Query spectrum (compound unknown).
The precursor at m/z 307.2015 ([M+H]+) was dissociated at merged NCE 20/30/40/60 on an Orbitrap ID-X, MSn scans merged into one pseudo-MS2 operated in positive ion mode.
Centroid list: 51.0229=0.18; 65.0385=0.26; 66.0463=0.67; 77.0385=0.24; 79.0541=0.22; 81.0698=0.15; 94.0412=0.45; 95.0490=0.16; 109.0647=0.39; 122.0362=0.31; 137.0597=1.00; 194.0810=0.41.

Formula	C17H26N2O3
Smiles	COc1cccc(CNC2CC2)c1OCC(=O)NC(C)(C)C
